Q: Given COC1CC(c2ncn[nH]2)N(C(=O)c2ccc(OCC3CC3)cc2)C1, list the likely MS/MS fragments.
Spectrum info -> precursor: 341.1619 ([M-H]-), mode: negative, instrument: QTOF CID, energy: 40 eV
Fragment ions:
{106.042 0.78 C5H4N3- / 123.043 0.29 C7H7O2- / 133.051 0.79 C6H5N4- / 134.060 1.00 C8H8NO- / 135.033 0.26 C5H3N4O- / 190.088 0.54 C11H12NO2- / 253.073 0.40 C13H9N4O2- / 309.136 0.35 C17H17N4O2-}
CCS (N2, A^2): 188.9
